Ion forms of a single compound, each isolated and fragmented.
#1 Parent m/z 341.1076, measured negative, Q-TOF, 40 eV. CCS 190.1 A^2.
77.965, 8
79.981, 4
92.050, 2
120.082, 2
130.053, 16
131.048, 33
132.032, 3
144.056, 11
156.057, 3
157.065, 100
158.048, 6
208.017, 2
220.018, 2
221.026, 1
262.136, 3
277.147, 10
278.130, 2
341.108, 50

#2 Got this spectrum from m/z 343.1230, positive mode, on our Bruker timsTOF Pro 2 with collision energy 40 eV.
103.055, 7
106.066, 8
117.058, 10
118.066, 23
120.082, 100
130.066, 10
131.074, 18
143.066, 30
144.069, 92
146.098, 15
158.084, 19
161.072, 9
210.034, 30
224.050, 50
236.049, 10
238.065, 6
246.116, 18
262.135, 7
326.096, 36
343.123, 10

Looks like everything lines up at 342.1149 from 341.1076 as [M-H]-, 342.1157 from 343.1230 as [M+H]+ neutral.
{"formula": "C17H18N4O2S", "fragments": "from the [M+H]+ precursor, 326.096 C17H16N3O2S+, 158.084 C10H10N2+, 144.069 C9H8N2+, 120.082 C8H10N+, 118.066 C8H8N+", "smiles": "N#Cc1cc(S(N)(=O)=O)ccc1N1CCN(c2ccccc2)CC1"}
